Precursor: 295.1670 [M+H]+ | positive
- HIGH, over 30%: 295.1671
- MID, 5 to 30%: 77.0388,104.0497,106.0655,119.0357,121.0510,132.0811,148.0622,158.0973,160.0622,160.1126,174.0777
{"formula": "C16H18N6", "precursor_ion": "C16H19N6+", "smiles": "c1ccc(N2CCC(CNc3ncnc4nc[nH]c34)C2)cc1", "instrument": "Bruker timsTOF Pro 2", "collision_energy": "20/40/60 eV combined", "ccs": "165.3"}
